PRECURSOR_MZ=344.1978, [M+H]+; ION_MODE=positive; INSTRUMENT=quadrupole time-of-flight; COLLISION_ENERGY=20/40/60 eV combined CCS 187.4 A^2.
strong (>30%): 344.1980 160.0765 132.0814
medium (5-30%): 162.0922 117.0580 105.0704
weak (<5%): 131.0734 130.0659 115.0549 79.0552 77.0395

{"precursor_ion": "C19H26N3O3+", "fragments": "160.0765 C10H10NO+; 132.0814 C9H10N+; 117.0580 C8H7N+", "formula": "C19H25N3O3", "smiles": "C(=O)(c1ccc(C2CC2)nc1C)N1CC2COCCC2(C(=O)NC)C1"}
